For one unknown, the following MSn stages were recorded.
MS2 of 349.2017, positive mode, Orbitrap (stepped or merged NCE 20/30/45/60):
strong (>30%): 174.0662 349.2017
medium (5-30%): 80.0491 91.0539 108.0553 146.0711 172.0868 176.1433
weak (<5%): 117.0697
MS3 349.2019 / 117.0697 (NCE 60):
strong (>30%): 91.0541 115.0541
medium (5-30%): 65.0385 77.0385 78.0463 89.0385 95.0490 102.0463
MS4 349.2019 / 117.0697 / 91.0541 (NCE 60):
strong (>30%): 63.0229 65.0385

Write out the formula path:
C21H25N4O+, minus C12H16N4O gives C9H9+, minus C2H2 gives C7H7+
1. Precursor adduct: [M+H]+
2. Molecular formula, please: C21H24N4O
3. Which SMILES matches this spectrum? c1cccc(C2CCCN(C(=O)c3c(C)nc4ccnn4c3C)CC2)c1
